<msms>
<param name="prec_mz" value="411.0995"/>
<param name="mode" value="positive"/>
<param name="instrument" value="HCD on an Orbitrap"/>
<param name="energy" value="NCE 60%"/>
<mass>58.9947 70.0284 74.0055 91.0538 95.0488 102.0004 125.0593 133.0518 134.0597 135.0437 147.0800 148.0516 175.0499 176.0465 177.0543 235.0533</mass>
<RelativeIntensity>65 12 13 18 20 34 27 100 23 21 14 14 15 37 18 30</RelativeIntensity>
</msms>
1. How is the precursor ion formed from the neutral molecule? [M+H]+
2. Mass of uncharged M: 410.0936
3. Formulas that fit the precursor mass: C12H18N4O12 (+0.2 ppm), C16H19ClN6O3S (-1.4 ppm), C21H18N2O5S (-3.5 ppm); 128 CHNOPSFCl formulas within 5 ppm
4. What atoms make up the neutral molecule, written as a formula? C21H18N2O5S
5. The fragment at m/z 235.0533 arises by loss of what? C10H8O3
6. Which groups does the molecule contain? methoxy, thioether, benzene ring
7. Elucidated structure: COc1cccc(-c2nnc(SCCOc3ccc4c(C)cc(=O)oc4c3)o2)c1
